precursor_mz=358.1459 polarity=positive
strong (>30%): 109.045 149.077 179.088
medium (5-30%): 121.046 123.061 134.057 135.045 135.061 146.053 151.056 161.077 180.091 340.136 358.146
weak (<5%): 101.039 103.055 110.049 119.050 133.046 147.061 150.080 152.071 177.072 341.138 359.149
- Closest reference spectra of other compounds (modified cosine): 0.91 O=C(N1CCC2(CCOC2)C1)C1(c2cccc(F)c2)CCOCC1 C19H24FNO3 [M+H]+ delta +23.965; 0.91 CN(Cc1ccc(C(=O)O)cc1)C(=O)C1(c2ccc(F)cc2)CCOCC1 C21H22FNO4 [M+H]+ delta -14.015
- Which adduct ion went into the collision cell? [M+H]+
- How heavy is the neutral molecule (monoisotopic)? 357.1376
- Which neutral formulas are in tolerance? C15H23F4NO2S (+0.2 ppm), C20H20FNO4 (+2.8 ppm), C11H19F4N7S (+7.7 ppm); 70 CHNOPSFCl formulas within 10 ppm
- Molecular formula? C20H20FNO4
- Please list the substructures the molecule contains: carboxylic acid, amide, benzene ring, aryl fluoride
- Which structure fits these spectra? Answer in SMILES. O=C(O)c1cccc(CNC(=O)C2(c3ccc(F)cc3)CCOCC2)c1
- Instrument: Bruker timsTOF Pro 2
- Collision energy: 20/40/60 eV combined
- CCS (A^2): 178.9
